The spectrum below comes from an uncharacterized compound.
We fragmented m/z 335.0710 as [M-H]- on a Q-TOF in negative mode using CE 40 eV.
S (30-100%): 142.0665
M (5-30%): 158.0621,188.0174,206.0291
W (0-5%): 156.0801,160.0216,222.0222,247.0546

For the [M-H]- case the neutral comes to 335.0710 + 1.0073 = 336.0783 Da.
The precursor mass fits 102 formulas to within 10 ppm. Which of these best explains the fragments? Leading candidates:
C13H10F2N6O3 +0.1 ppm, 100%
C15H16N2O5S +0.8 ppm, 100%
C14H14FN4O3P -1.4 ppm, 100%
C16H18ClN2O2P -3.5 ppm, 100%
Fragments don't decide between C15H16N2O5S and C13H10F2N6O3 here. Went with C15H16N2O5S (+0.8 ppm, RDBE 9).
Interpreting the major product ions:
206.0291 C10H8NO2S-, loss of C5H7NO3
188.0174 C10H6NOS-, loss of C5H9NO4
160.0216 C9H6NS-, loss of C6H9NO5
142.0665 C10H8N-, loss of C5H7NO5S
Which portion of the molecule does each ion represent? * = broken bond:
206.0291 *S(=O)(=O)c1c(C)ccc2ncccc12
142.0665 *c1c(C)ccc2ncccc12
Conclusion: 4-[(6-methylquinolin-5-yl)sulfonyl]morpholine-3-carboxylic acid, C15H16N2O5S, Cc1ccc2ncccc2c1S(=O)(=O)N1CCOCC1C(=O)O.
